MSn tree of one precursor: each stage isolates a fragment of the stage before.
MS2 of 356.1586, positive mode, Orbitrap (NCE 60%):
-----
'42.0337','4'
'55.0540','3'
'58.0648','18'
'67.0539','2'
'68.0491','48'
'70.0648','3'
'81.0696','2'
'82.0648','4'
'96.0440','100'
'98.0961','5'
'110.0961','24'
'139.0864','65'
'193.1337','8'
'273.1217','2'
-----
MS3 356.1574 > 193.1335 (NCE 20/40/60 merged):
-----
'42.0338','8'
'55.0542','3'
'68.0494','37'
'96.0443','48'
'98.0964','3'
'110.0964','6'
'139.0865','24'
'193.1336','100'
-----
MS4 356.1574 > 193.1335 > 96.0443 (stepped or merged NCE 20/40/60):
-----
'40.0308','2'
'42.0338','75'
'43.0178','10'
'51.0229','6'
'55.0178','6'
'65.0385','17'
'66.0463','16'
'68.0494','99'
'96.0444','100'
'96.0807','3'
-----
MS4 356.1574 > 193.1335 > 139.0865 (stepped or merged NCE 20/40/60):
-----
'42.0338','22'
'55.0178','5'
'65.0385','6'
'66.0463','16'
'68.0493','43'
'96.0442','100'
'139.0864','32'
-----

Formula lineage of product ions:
C17H21F3N3O2+ -(C6H4F3NO)-> C11H17N2O+ -(C6H11N)-> C5H6NO+
C17H21F3N3O2+ -(C6H4F3NO)-> C11H17N2O+ -(C4H6)-> C7H11N2O+
ADDUCT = [M+H]+
FORMULA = C17H20F3N3O2
SMILES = c1ccc(C(F)(F)F)c(OCC2CCCN(Cc3cc(C)no3)C2)n1
